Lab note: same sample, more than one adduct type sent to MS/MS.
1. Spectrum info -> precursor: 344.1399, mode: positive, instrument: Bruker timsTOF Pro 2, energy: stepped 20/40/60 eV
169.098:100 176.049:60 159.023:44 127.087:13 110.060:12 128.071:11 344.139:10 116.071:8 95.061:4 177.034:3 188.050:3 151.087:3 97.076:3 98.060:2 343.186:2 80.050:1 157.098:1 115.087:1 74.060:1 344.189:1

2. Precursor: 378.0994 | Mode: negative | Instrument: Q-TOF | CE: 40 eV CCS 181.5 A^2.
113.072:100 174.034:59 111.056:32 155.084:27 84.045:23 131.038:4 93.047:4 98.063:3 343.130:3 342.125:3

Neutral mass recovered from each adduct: 343.1326 from 344.1399 as [M+H]+; 343.1300 from 378.0994 as [M+Cl]-.
1. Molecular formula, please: C13H21N5O4S
2. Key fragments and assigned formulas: from the [M+Cl]- precursor, 174.034 C5H8N3O2S-, 155.084 C7H11N2O2-, 113.072 C5H9N2O-, 111.056 C5H7N2O-, 84.045 C4H6NO-
3. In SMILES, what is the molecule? C1C(NC(=O)CCNS(=O)(=O)c2cn(C)c(C)n2)CN1C(C)=O
